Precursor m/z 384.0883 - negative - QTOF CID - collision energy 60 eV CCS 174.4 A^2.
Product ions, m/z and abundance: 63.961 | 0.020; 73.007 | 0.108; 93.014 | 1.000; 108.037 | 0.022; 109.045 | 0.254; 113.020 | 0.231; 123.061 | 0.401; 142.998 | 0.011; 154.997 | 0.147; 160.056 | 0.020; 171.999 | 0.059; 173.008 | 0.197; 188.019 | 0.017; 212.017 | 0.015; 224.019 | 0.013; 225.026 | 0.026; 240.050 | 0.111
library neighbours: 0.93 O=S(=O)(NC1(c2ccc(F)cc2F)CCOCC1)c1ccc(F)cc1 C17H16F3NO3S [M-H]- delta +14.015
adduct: [M-H]-
candidate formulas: C18H18F3NO3S (-1.0 ppm), C14H17FN5O5P (+1.2 ppm), C16H18ClF2N5S (+4.2 ppm), C24H16FNOS (+5.0 ppm); 148 CHNOPSFCl formulas within 10 ppm
formula: C18H18F3NO3S
fragments: 240.050 C11H11FNO2S-, 173.008 C7H6FO2S-, 113.020 C6H3F2-, 109.045 C7H6F-, 93.014 C6H2F-
smiles: Cc1cc(F)ccc1S(=O)(=O)NC1(c2ccc(F)cc2F)CCOCC1
